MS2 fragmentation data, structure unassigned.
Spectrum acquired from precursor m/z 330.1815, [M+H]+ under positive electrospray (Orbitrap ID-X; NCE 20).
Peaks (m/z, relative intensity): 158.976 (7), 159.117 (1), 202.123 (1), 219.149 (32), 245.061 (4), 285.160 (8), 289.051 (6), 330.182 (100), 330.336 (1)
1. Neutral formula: C18H23N3O3
2. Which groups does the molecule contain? lactam; imide; primary amine; benzene ring
3. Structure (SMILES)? c12cccc(CCCCCN)c1CN(C1CCC(=O)NC1=O)C2=O
4. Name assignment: Lenalidomide-C5-NH2
